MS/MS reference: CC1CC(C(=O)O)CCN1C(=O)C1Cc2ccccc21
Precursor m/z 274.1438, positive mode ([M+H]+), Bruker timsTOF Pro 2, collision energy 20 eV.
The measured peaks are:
96.081 ... 0.123 C6H10N+; 105.070 ... 0.306 C8H9+; 142.087 ... 0.960 C7H12NO2+; 160.076 ... 0.143 C10H10NO+; 228.139 ... 0.398 C15H18NO+; 246.149 ... 1.000 C15H20NO2+; 256.134 ... 0.305 C16H18NO2+; 274.144 ... 0.929 C16H20NO3+
